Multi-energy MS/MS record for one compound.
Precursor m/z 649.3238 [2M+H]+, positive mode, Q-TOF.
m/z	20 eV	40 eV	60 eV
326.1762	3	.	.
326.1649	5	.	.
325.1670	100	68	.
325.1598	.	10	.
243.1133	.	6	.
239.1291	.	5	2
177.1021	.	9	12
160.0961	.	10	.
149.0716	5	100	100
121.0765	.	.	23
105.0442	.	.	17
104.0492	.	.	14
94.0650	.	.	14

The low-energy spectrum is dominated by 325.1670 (C18H21N4O2+), the high-energy spectrum by 149.0716 (C8H9N2O+).
Fragments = 325.1670 C18H21N4O2+; 177.1021 C10H13N2O+; 149.0716 C8H9N2O+; 121.0765 C7H9N2+; 105.0442 C6H5N2+; 104.0492 C7H6N+; 94.0650 C6H8N+
Formula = C18H20N4O2
Smiles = CC1CN(C(=O)C2CC2c2cnn(C)c2)c2ccccc2NC1=O
